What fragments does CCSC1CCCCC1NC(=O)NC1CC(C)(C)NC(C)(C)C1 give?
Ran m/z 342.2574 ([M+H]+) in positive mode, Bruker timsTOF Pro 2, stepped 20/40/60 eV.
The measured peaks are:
**small, 0-5%** 79.055 [C6H7+] 84.045 [C4H6NO+] 143.090 [C8H15S+]
**medium, 5-30%** 81.070 [C6H9+] 84.081 [C5H10N+] 110.061 [C6H8NO+] 123.117 [C9H15+] 160.116 [C8H18NS+] 342.258 [C18H36N3OS+]
**large, 30-100%** 183.150 [C10H19N2O+]
CCS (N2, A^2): 189.0
